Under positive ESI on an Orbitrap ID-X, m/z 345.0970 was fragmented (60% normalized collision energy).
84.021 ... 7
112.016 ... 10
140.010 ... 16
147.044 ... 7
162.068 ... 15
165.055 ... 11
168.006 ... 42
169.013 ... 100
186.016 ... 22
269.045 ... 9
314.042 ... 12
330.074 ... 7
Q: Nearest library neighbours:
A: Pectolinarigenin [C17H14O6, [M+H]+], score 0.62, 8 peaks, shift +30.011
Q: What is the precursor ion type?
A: [M+H]+
Q: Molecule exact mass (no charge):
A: 344.0896
Q: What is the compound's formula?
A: C18H16O7
Q: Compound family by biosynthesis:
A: Shikimates and Phenylpropanoids > Flavonoids > Flavones
Q: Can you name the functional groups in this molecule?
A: phenol, methoxy, benzene ring
Q: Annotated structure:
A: COc1c(O)cc2oc(-c3ccc(OC)c(OC)c3)cc(=O)c2c1O
Q: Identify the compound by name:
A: Eupatilin
Q: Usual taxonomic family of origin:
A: Asteraceae
